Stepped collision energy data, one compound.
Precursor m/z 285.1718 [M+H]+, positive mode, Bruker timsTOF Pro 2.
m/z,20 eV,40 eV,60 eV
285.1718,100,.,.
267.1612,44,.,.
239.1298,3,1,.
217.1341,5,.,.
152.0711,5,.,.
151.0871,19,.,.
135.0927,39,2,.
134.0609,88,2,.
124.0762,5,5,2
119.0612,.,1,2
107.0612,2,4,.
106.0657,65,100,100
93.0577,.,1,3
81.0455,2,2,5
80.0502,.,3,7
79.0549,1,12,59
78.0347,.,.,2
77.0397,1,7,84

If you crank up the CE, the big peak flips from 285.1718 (C16H21N4O+) to 106.0657 (C7H8N+).
{"fragments": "267.1612 C16H19N4+; 151.0871 C8H11N2O+; 135.0927 C8H11N2+; 134.0609 C8H8NO+; 106.0657 C7H8N+; 77.0397 C6H5+", "formula": "C16H20N4O", "smiles": "C1CCC(c2cn[nH]c2)N(C(=O)c2ncc(C)cc2C)C1", "name": "3,5-dimethyl-2-[2-(1H-pyrazol-4-yl)piperidine-1-carbonyl]pyridine"}
